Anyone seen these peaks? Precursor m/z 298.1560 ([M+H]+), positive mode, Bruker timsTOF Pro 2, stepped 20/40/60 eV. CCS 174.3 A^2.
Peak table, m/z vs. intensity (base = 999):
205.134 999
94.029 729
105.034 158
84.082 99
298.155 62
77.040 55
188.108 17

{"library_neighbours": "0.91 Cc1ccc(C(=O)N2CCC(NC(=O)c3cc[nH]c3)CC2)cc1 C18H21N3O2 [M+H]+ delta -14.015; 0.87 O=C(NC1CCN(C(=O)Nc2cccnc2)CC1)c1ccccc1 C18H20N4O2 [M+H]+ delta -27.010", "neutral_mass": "297.1477", "candidate_formulas": "C16H24ClNO2 (-2.8 ppm), C17H19N3O2 (+3.4 ppm), C13H25ClFNO3 (-6.6 ppm), C10H16FN9O (+8.5 ppm); 21 CHNOPSFCl formulas within 10 ppm", "formula": "C17H19N3O2", "precursor_ion": "C17H20N3O2+", "fragments": "205.134 C12H17N2O+; 105.034 C7H5O+; 94.029 C5H4NO+; 84.082 C5H10N+; 77.040 C6H5+", "smiles": "O=C(NC1CCN(C(=O)c2cc[nH]c2)CC1)c1ccccc1"}
